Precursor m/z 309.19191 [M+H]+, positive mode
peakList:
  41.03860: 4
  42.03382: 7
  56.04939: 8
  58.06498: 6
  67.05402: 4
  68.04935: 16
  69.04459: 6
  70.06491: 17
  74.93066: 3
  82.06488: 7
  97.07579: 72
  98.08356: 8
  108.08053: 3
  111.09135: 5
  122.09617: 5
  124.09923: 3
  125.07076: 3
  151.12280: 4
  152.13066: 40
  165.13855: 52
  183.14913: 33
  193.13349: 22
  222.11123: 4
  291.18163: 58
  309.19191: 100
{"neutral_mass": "308.1848", "formula": "C15H24N4O3", "neutral_losses": "H2O (water) to 291.18163", "smiles": "Cc1cc(NC(=O)CN2CCN(CC(O)C3CC3)CC2)no1", "instrument": "Orbitrap ID-X, MSn scans merged into one pseudo-MS2", "collision_energy": "NCE 20/30/40/60 merged"}
